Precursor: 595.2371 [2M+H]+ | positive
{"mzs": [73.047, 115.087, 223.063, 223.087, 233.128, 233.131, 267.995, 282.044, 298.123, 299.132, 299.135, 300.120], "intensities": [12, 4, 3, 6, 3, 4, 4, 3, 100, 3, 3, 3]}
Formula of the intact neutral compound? C13H19N3O3S
Precursor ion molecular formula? C26H39N6O6S2+
Key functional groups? sulfonamide; urea; benzene ring; pyrrolidine
What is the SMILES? CC(NC(=O)N1CCCC1)c1ccc(S(N)(=O)=O)cc1
Which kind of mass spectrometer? Bruker timsTOF Pro 2
CE: 40 eV
Collision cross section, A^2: 223.5
